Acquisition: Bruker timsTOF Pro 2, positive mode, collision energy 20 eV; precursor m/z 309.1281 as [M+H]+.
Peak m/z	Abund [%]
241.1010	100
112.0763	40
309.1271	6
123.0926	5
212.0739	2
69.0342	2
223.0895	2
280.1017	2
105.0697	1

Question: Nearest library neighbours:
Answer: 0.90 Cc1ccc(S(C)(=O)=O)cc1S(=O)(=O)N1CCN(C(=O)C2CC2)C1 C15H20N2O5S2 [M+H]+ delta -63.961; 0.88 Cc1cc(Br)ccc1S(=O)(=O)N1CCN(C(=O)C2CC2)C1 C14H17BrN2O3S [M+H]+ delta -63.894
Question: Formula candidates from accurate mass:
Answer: C12H19ClF2N4O (-2.3 ppm), C15H20N2O3S (+4.4 ppm), C16H13FN6 (+7.3 ppm), C14H19F3O4 (-8.8 ppm), C16H21O4P (+10.0 ppm); 42 CHNOPSFCl formulas within 10 ppm
Question: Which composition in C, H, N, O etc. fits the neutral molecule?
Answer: C15H20N2O3S
Question: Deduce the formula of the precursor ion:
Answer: C15H21N2O3S+
Question: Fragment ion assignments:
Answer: 241.1010 C11H17N2O2S+; 123.0926 C7H11N2+; 112.0763 C6H10NO+
Question: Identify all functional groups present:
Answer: amide; sulfonamide; benzene ring
Question: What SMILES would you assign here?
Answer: CCc1ccccc1S(=O)(=O)N1CCN(C(=O)C2CC2)C1
